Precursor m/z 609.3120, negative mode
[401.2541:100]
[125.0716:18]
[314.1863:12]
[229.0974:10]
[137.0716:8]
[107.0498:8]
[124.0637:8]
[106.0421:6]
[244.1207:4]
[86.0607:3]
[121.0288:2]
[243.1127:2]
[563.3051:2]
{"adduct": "[M+HCOO]-", "formula": "C28H44N4O8", "fragments": "314.1863 C18H24N3O2-; 137.0716 C7H9N2O-; 125.0716 C6H9N2O-", "smiles": "Cc1cc(OCCCNCC(C)(C)C(N)=O)ccc1Cc1c(OC2OC(CO)C(O)C(O)C2O)n[nH]c1C(C)C", "name": "Mizagliflozin", "instrument": "Orbitrap ID-X", "collision_energy": "NCE 15/20/60 merged"}
